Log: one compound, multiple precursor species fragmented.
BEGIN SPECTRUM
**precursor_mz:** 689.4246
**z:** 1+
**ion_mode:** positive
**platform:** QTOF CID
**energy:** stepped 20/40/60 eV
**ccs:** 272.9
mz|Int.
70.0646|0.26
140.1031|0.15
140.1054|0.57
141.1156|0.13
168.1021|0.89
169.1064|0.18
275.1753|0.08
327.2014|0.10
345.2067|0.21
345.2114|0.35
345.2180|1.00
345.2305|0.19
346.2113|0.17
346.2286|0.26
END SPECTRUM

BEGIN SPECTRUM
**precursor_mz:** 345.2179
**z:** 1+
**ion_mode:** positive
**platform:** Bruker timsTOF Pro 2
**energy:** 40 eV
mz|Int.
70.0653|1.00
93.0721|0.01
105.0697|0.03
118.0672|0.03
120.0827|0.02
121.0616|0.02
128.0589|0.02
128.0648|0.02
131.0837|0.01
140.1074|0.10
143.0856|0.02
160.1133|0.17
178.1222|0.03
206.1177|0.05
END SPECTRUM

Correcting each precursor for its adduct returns 344.2087 from 689.4246 as [2M+H]+, 344.2106 from 345.2179 as [M+H]+.
{"formula": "C20H28N2O3", "fragments": "from the [2M+H]+ precursor, 345.2180 C20H29N2O3+, 275.1753 C16H23N2O2+, 168.1021 C9H14NO2+, 140.1054 C8H14NO+, 70.0646 C4H8N+", "smiles": "CCCC(=O)N1CCCC1C(=O)N1CC(C)OC(c2ccccc2)C1", "name": "1-[2-(2-methyl-6-phenylmorpholine-4-carbonyl)pyrrolidin-1-yl]butan-1-one"}
